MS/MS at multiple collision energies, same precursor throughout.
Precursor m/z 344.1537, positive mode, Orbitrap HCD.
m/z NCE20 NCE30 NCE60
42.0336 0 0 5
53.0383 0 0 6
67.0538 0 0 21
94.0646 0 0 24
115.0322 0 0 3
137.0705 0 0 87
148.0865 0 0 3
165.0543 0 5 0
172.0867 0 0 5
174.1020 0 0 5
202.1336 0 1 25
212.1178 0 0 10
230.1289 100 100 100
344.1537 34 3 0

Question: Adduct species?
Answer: [M+H]+
Question: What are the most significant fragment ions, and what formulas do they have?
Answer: 230.1289 C13H16N3O+, 202.1336 C12H16N3+, 94.0646 C6H8N+, 67.0538 C5H7+
Question: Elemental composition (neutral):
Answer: C17H21N5OS
Question: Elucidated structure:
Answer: Cc1csc(NC(=O)C2CCCN(c3cc4c(nn3)CCC4)C2)n1
